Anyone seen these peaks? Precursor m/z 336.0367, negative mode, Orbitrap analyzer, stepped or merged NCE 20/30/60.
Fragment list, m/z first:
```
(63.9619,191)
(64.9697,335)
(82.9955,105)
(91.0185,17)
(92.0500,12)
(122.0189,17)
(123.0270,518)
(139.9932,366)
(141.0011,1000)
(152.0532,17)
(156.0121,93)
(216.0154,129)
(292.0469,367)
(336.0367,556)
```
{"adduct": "[M-H]-", "formula": "C15H15NO4S2", "smiles": "O=C(O)c1ccc(S(=O)(=O)N2CCCC2c2ccsc2)cc1"}
